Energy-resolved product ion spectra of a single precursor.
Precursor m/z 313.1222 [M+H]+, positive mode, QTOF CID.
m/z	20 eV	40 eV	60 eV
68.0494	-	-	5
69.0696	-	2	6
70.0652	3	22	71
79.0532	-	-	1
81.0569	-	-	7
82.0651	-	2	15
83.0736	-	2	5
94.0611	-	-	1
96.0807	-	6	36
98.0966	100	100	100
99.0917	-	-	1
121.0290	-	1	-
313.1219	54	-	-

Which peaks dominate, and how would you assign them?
98.0966 C6H12N+; 96.0807 C6H10N+; 82.0651 C5H8N+; 70.0652 C4H8N+
Elemental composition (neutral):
C14H20N2O4S
2D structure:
CN1CCC(N(C)S(=O)(=O)c2cccc(C(=O)O)c2)CC1
